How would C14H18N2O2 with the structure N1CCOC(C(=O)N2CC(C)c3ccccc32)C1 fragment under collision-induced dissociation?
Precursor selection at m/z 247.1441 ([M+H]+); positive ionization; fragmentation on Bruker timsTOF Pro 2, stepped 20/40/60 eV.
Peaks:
mz: [86.061, 106.066, 117.058, 118.065, 130.066, 131.073, 134.097, 146.097, 218.118, 219.150, 247.145]
height: [78, 10, 6, 5, 7, 5, 57, 23, 5, 4, 100]
ion: ["C4H8NO+", "C7H8N+", "C8H7N+", "C8H8N+", "C9H8N+", "C9H9N+", "C9H12N+", "C10H12N+", "C13H16NO2+", "C13H19N2O+", "C14H19N2O2+"]
